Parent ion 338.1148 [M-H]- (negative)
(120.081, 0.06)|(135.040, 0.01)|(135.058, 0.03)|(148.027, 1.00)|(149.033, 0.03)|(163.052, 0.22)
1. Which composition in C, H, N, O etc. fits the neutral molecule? C18H17N3O4
2. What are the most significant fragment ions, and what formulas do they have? 163.052 C8H7N2O2-; 148.027 C7H4N2O2-; 135.058 C7H7N2O-; 120.081 C8H10N-
3. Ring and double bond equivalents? 12
4. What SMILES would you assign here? CCc1ccccc1NC(=O)C(=O)Nc1ccc2c(c1)oc(=O)n2C
5. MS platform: Bruker timsTOF Pro 2
6. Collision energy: 40 eV
7. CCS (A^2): 196.5
